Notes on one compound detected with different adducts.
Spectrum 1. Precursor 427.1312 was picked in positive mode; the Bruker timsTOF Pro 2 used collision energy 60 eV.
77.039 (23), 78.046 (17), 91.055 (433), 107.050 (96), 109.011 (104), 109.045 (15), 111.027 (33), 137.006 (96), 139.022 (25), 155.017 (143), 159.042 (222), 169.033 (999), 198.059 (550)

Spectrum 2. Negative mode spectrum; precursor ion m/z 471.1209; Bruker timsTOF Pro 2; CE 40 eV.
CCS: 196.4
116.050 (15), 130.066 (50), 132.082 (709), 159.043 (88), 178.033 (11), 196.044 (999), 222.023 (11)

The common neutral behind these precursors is 426.1239 from 427.1312 as [M+H]+, 426.1227 from 471.1209 as [M+HCOO]-.
{"formula": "C20H21F3N2O3S", "fragments": "from the [M+HCOO]- precursor, 196.044 C9H10NO2S-, 159.043 C8H6F3-, 132.082 C9H10N-, 130.066 C9H8N-", "smiles": "CC(Cc1ccc(C(F)(F)F)cc1)NC(=O)N1CCS(=O)(=O)c2ccccc2C1"}
